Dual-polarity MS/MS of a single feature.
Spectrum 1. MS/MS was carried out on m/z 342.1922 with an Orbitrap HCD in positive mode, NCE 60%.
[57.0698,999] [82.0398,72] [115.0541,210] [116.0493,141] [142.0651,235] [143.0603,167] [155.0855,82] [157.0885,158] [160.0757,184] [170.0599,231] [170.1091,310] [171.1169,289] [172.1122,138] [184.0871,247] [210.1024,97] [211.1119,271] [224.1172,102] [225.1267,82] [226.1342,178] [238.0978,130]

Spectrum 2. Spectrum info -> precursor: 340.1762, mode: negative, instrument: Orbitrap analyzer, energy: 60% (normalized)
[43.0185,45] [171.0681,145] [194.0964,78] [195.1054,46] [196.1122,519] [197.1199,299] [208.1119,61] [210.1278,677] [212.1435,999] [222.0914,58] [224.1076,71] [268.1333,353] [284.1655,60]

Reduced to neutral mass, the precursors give 341.1849 from 342.1922 as [M+H]+; 341.1835 from 340.1762 as [M-H]-.
1. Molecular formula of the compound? C18H23N5O2
2. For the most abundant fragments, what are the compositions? from the [M-H]- precursor, 224.1076 C15H14NO-; 212.1435 C15H18N-; 210.1278 C15H16N-; 197.1199 C14H15N-; 196.1122 C14H14N-
3. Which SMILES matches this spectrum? CCOC(=O)C1=C(C)Nc2nnnn2C1c1ccc(C(C)(C)C)cc1
